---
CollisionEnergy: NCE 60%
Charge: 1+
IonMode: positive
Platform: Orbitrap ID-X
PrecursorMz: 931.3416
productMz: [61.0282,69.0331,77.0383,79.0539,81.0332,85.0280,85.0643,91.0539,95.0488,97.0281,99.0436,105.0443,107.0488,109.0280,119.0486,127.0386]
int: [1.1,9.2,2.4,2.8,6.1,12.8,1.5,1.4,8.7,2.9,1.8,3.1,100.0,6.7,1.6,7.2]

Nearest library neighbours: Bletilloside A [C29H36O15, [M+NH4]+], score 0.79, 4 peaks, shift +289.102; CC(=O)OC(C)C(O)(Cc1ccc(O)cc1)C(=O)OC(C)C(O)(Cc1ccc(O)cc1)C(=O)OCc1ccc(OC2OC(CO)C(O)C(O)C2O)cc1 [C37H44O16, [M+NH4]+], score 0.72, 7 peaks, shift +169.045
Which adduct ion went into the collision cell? [M+H]+
Chemical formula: C42H58O23
For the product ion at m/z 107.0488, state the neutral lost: C35H52O22
Which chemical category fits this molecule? Organic oxygen compounds / Organooxygen compounds
Predicted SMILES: CC(=O)OCC1OC(OC(CC(=O)OCc2ccc(OC3OC(CO)C(O)C(O)C3O)cc2)(CC(C)C)C(=O)OCc2ccc(OC3OC(CO)C(O)C(O)C3O)cc2)C(O)C(O)C1O
Molecule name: Gymnoside III
Usual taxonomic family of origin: Orchidaceae
